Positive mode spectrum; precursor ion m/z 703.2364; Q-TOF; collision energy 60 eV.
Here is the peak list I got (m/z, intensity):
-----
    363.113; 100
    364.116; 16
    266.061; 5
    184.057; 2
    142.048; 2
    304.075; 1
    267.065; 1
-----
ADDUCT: [2M+Na]+
FORMULA: C16H18F2N2O4
SMILES: CC(=O)NC(CC(=O)N1CCC(C(=O)O)C1)c1c(F)cccc1F
NAME: 1-[3-(2,6-difluorophenyl)-3-acetamidopropanoyl]pyrrolidine-3-carboxylic acid
